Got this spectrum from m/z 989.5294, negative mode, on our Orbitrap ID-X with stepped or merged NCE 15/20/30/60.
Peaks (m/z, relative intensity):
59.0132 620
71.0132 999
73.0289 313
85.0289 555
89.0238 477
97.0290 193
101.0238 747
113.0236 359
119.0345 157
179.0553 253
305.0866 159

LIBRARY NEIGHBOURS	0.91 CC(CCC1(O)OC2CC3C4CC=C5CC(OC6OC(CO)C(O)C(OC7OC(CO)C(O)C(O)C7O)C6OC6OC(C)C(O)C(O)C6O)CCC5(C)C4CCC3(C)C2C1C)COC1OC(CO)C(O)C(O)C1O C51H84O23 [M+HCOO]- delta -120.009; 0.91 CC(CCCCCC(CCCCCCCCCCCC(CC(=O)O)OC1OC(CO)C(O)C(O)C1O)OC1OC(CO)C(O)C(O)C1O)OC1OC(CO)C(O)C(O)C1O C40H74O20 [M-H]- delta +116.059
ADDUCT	[M+HCOO]-
FORMULA	C48H80O18
PRECURSOR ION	C49H81O20-
FRAGMENTS	179.0553 C6H11O6-, 113.0236 C5H5O3-, 101.0238 C4H5O3-, 89.0238 C3H5O3-, 85.0289 C4H5O2-, 73.0289 C3H5O2-, 71.0132 C3H3O2-, 59.0132 C2H3O2-
DIAGNOSTIC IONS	113.0236 = hexuronic-acid or hexose ring fragment, 59.0132 = acetate or sugar cross-ring ion
GROUPS	alcohol, glycoside
NAME	Nepasaikosaponin k
SMILES	CC1OC(OC2C(COC3OC(CO)C(O)C(O)C3O)OC(OC3CCC4(C)C(CCC5(C)C4CC=C4C6CC(C)(C)CCC6(CO)C(O)CC45C)C3(C)CO)C(O)C2O)C(O)C(O)C1O
